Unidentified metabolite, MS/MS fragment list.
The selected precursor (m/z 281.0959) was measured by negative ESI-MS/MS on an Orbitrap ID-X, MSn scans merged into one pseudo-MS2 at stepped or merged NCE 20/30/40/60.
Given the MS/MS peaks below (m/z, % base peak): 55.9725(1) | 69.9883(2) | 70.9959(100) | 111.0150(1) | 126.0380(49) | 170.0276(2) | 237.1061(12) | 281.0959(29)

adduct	[M-H]-
precursor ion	C13H17N2O3S-
neutral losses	CO2 (carbon dioxide) to 237.1061
formula	C13H18N2O3S
rdbe	6
smiles	CCc1nc(C)c(C(=O)N2CCC(C)(C(=O)O)C2)s1
